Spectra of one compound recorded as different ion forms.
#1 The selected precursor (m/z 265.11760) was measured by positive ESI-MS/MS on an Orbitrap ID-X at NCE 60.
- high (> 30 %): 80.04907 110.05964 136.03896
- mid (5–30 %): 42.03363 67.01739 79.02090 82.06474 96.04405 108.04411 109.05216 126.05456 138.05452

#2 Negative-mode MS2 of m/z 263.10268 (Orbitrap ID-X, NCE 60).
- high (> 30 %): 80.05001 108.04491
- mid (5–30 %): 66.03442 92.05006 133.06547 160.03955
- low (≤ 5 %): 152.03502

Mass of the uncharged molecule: 264.1103 from 265.11760 as [M+H]+; 264.1100 from 263.10268 as [M-H]-.
- Determine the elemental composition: C13H16N2O4
- Determine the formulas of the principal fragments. from the [M+H]+ precursor, 136.03896 C7H6NO2+, 110.05964 C6H8NO+, 82.06474 C5H8N+, 80.04907 C5H6N+, 42.03363 C2H4N+
- Propose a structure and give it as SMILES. Cn1ccc(C(=O)N2CCC(C(=O)O)CC2)cc1=O
